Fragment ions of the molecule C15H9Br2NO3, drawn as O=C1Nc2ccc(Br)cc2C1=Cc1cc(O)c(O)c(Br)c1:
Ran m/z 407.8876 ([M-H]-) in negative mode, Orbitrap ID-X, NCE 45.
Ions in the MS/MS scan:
**+ (≤ 5 %)** 204.0450 248.0346 326.9522 208.0398
**++ (5–30 %)** 407.8861 299.9655 271.9708 283.9709 327.9602
**+++ (> 30 %)** 78.9186
